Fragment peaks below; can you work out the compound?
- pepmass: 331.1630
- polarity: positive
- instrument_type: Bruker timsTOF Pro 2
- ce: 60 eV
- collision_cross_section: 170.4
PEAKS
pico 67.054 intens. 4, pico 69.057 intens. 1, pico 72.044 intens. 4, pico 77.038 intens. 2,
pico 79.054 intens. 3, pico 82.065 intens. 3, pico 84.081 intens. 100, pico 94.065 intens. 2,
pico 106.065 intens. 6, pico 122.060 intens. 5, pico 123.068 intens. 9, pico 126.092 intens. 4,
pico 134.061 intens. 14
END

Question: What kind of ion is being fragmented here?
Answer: [M+H]+
Question: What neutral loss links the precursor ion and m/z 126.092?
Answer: C9H10F3NO
Question: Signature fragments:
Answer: 84.081 = tetrahydropyridinium (piperidine type), 77.038 = phenyl
Question: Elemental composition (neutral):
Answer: C16H21F3N2O2
Question: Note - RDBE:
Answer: 6
Question: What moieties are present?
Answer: amide; aniline nitrogen; benzene ring; piperidine; trifluoromethyl
Question: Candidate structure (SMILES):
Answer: CC(=O)N1CCC(Nc2ccc(C)cc2OCC(F)(F)F)CC1
